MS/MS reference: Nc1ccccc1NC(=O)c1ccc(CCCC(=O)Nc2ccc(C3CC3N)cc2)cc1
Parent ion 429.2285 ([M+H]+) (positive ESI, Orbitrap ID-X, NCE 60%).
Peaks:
[
mz 91.0540 intensity 10
mz 103.0542 intensity 5
mz 106.0649 intensity 44
mz 129.0697 intensity 7
mz 130.0651 intensity 12
mz 131.0490 intensity 100
mz 132.0807 intensity 19
mz 146.0601 intensity 10
mz 147.0803 intensity 7
mz 147.0918 intensity 15
mz 173.0600 intensity 8
]
